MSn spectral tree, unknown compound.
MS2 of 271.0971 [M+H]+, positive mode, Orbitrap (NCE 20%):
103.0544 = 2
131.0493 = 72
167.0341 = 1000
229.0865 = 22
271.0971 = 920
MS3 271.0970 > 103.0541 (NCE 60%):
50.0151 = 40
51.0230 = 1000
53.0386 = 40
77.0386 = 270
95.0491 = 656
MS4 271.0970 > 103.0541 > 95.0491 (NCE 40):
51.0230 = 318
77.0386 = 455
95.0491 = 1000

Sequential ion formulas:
C16H15O4+ -(C8H8O4)-> C8H7+
Which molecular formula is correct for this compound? C16H14O4. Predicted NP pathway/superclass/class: Shikimates and Phenylpropanoids; Flavonoids. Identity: Alpinetin. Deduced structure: COc1cc(O)cc2c1C(=O)CC(c1ccccc1)O2. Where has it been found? Boesenbergia rotunda, Alpinia mutica, Mikania micrantha, Etlingera elatior and 11 more.
